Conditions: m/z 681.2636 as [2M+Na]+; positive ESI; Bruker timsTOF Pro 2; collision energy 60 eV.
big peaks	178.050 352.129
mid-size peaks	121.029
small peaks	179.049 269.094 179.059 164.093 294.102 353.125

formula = C17H19N3O4
smiles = Cc1cc(C2CCCN2C(=O)c2ccc(OCC(N)=O)cc2)no1
name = 2-{4-[2-(5-methyl-1,2-oxazol-3-yl)pyrrolidine-1-carbonyl]phenoxy}acetamide
